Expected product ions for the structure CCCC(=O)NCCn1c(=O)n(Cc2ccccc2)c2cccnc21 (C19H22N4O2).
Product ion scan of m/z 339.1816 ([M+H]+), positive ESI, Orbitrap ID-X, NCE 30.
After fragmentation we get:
[71.049 3 [C4H7O+] | 91.054 10 [C7H7+] | 114.091 41 [C6H12NO+] | 226.098 10 [C13H12N3O+] | 252.113 75 [C15H14N3O+] | 269.140 100 [C15H17N4O+] | 339.181 19 [C19H23N4O2+]]
